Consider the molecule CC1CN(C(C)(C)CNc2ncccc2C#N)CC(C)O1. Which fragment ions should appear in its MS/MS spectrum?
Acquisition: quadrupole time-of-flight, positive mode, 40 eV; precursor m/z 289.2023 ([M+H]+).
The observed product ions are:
strong (>30%): 120.057 174.103
medium (5-30%): 98.097 116.108 132.058 133.077 147.093 157.076 159.080
weak (<5%): 119.061 134.074 146.072
CCS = 170.0
